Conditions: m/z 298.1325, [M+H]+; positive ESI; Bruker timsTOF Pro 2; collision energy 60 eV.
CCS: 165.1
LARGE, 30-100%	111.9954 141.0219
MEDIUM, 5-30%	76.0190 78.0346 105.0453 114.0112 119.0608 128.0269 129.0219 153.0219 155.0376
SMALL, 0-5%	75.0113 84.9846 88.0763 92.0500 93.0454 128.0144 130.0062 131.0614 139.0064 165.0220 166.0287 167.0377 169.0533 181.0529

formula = C14H20ClN3O2
name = ethyl 2-[4-(3-chloropyridin-2-yl)-1,4-diazepan-1-yl]acetate
smiles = CCOC(=O)CN1CCCN(c2ncccc2Cl)CC1
